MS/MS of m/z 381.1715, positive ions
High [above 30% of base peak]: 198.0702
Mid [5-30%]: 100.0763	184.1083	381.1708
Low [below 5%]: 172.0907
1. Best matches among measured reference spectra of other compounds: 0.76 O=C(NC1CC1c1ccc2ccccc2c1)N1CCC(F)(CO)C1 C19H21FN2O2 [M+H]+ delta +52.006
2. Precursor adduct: [M+H]+
3. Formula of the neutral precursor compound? C16H24N6O3S
4. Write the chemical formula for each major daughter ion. 198.0702 C8H12N3OS+; 184.1083 C8H14N3O2+; 100.0763 C5H10NO+
5. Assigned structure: Cc1noc(C2(NC(=O)Nc3nnc(CCC(C)C)s3)CCOCC2)n1
6. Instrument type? Bruker timsTOF Pro 2
7. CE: 20 eV
8. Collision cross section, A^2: 197.6
